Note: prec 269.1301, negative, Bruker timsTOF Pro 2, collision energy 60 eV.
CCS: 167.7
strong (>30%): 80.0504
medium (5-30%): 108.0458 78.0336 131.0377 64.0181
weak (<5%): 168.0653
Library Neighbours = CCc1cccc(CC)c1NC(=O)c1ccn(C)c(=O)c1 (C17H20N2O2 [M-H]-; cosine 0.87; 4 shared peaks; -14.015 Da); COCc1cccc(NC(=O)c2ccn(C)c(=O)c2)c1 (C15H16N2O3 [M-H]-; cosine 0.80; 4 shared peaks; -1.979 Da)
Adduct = [M-H]-
Formula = C16H18N2O2
Groups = amide; benzene ring; pyridine
Smiles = CCCc1ccccc1NC(=O)c1ccn(C)c(=O)c1
Name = 1-methyl-2-oxo-N-(2-propylphenyl)-1,2-dihydropyridine-4-carboxamide
